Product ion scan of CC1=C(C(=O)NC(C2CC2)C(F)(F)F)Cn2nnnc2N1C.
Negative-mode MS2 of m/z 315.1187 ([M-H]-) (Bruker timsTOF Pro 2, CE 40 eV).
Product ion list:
92.0505[13](C6H6N-)  122.0734[39]  150.0787[100](C6H8N5-)  158.0711[21]  163.0487[11](C6H6F3N2-)  197.0466[16]  212.0706[15]  217.0524[22]  218.0713[12]  231.0693[25]  232.0766[33]  237.0601[24]
CCS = 166.7
